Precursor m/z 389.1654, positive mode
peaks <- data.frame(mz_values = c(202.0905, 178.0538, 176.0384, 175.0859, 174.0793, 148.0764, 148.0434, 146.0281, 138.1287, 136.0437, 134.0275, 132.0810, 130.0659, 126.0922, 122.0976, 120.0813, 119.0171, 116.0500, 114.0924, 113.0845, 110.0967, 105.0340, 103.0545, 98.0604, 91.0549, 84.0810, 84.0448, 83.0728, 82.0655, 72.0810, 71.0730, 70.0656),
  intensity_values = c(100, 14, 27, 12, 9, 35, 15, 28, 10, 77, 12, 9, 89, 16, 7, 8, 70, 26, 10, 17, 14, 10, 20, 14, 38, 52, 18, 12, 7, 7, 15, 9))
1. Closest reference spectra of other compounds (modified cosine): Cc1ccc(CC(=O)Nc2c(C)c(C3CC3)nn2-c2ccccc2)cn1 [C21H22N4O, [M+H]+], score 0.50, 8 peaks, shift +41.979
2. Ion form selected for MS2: [M+H]+
3. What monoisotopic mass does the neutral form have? 388.1569
4. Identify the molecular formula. C19H24N4O3S
5. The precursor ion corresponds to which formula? C19H25N4O3S+
6. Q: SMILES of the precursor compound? O=C(Cn1cc(-c2ccccc2)nn1)N(C1CCCC1)C1CCS(=O)(=O)C1
7. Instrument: Bruker timsTOF Pro 2
8. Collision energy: 40 eV
9. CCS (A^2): 201.0
